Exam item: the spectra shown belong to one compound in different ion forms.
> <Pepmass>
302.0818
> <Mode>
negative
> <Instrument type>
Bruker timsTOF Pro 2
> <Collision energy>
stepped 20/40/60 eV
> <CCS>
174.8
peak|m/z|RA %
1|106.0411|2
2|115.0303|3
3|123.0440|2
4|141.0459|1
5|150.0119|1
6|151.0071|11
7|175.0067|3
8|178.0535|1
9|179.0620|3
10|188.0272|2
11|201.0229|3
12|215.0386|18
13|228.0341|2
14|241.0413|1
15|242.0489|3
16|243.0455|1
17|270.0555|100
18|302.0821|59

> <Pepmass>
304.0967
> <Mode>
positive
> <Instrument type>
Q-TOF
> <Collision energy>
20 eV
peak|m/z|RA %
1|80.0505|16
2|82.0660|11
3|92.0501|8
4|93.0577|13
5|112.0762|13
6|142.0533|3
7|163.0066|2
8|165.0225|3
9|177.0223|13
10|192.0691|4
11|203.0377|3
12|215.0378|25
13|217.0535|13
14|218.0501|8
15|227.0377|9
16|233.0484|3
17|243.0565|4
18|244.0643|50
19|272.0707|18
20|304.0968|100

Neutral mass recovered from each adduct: 303.0891 from 302.0818 as [M-H]-, 303.0894 from 304.0967 as [M+H]+.
Identify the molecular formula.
C14H14ClN5O
Fragment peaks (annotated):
from the [M-H]- precursor, 270.0555 C13H9ClN5-, 215.0386 C12H8ClN2-, 175.0067 C9H4ClN2-, 151.0071 C7H4ClN2-, 115.0303 C7H3N2-
In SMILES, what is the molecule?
COC1CN(c2ccc(C#N)c(Cl)c2)CC1c1c[nH]nn1
